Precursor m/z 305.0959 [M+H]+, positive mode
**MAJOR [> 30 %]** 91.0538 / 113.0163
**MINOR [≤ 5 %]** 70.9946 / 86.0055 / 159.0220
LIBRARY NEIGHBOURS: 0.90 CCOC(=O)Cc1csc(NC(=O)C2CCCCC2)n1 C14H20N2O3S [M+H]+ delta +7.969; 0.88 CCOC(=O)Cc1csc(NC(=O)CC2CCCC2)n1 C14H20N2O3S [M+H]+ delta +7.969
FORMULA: C15H16N2O3S
FRAGMENTS: 113.0163 C4H5N2S+; 91.0538 C7H7+
SMILES: CCOC(=O)Cc1csc(NC(=O)Cc2ccccc2)n1
INSTRUMENT: Orbitrap ID-X
COLLISION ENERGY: 60% (normalized)
